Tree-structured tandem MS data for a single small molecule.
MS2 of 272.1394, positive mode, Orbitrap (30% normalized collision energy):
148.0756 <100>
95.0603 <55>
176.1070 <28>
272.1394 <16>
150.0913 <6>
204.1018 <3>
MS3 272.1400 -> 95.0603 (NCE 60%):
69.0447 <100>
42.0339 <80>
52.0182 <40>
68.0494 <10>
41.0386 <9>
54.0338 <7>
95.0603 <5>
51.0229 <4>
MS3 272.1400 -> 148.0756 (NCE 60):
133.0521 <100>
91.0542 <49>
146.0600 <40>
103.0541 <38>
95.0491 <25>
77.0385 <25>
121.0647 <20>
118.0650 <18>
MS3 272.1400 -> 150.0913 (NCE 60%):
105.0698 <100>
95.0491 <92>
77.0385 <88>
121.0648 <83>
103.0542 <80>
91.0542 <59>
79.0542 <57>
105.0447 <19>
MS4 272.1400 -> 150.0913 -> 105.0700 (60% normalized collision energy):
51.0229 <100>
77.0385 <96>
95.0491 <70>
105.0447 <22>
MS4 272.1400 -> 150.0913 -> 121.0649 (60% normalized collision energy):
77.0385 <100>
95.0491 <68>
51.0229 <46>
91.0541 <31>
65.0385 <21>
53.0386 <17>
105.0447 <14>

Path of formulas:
C15H18N3O2+ -(C10H11NO2)-> C5H7N2+
C15H18N3O2+ -(C6H8N2O)-> C9H10NO+
C15H18N3O2+ -(C6H6N2O)-> C9H12NO+ -(CH3NO)-> C8H9+
C15H18N3O2+ -(C6H6N2O)-> C9H12NO+ -(CH3N)-> C8H9O+
Adduct: [M+H]+
Formula: C15H17N3O2
Smiles: CC(C(=O)N1CCc2ccc(O)cc2C1)n1cccn1
